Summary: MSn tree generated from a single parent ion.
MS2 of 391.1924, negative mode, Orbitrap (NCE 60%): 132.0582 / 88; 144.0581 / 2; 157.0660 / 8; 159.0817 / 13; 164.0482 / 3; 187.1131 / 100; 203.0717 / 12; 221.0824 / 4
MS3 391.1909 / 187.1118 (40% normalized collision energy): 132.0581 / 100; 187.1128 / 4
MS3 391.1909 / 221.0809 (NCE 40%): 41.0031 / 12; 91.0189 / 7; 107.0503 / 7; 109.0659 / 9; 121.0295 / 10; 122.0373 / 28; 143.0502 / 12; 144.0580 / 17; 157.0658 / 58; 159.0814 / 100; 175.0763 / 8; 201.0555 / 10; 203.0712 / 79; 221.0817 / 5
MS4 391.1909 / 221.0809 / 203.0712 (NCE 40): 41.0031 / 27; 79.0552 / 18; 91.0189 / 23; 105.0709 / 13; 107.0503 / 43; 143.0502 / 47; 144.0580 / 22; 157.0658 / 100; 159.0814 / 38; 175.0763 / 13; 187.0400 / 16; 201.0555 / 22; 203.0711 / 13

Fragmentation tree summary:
C25H27O4-, minus C12H12O3 gives C13H15O-
- The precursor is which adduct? [M-H]-
- Molecular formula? C25H28O4
- Compound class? Phenylpropanoids and polyketides / Flavonoids
- Which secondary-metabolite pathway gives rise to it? Shikimates and Phenylpropanoids; Flavonoids; Flavanones
- Please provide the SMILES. CC(C)=CCc1cc(C2CC(=O)c3ccc(O)c(CC=C(C)C)c3O2)ccc1O
- Identity: Glabrol
- Occurrence, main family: Fabaceae
